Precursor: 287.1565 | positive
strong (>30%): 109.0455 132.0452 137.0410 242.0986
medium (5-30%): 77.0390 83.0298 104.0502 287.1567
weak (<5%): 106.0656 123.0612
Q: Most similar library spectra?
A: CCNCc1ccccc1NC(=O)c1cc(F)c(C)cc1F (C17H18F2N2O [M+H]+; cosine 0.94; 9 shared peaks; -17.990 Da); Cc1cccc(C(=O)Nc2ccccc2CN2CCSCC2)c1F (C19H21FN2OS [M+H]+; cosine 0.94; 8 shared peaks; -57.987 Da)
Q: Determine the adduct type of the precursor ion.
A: [M+H]+
Q: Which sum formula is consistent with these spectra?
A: C17H19FN2O
Q: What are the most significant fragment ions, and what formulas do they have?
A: 242.0986 C15H13FNO+; 137.0410 C8H6FO+; 132.0452 C8H6NO+; 109.0455 C7H6F+; 77.0390 C6H5+
Q: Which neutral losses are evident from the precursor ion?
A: C2H7N (dimethylamine or ethylamine) to 242.0986
Q: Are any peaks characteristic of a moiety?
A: 109.0455 = fluorobenzyl, 77.0390 = phenyl
Q: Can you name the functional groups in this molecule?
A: amide, secondary amine, benzene ring, aryl fluoride
Q: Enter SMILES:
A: CCNCc1ccccc1NC(=O)c1ccc(F)c(C)c1
Q: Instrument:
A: Bruker timsTOF Pro 2
Q: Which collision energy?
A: 20/40/60 eV combined
Q: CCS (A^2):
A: 170.8
